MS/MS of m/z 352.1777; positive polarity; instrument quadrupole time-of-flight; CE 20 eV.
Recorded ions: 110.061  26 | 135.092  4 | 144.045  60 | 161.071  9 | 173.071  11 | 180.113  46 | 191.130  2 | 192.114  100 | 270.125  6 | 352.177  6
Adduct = [M+H]+
Formula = C19H21N5O2
Smiles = CN1C(=O)CC(CNC(=O)c2cc3ccccn3c2)C1c1cnn(C)c1
